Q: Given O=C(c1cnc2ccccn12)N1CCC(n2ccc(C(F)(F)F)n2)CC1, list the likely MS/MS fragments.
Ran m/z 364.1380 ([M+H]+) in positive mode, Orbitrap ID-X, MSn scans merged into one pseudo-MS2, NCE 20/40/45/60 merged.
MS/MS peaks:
>30% | 174.0663 [C9H8N3O+],364.1376 [C17H17F3N5O+],145.0396 [C8H5N2O+]
5-30% | 119.0603 [C7H7N2+],96.0444 [C5H6NO+],118.0526,90.0337 [C6H4N+],228.1134 [C13H14N3O+],147.0553 [C8H7N2O+],67.0541 [C5H7+],117.0446 [C7H5N2+]
<5% | 146.0712 [C8H8N3+],63.0229 [C5H3+],78.0338 [C5H4N+],82.0650 [C5H8N+],51.0229 [C4H3+],123.0553,131.0604 [C8H7N2+],79.0416,64.0181 [C4H2N+]
